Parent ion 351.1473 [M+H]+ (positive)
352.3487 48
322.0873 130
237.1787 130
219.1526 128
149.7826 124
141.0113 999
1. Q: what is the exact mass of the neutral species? 350.1397
2. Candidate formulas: C18H23ClN2O3 (+0.9 ppm), C12H18N10OS (+4.1 ppm), C17H20F2N4S (+6.7 ppm), C11H17F3N8O2 (-7.5 ppm); 72 CHNOPSFCl formulas within 10 ppm
3. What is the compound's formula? C18H23ClN2O3
4. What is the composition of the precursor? C18H24ClN2O3+
5. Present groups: amide; alcohol; benzene ring; pyrrolidine; aryl chloride
6. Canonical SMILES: CC(=O)N1CC(O)CC1C(=O)NC1(c2cccc(Cl)c2)CCCC1
7. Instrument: Bruker timsTOF Pro 2
8. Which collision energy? 60 eV
9. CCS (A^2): 247.0
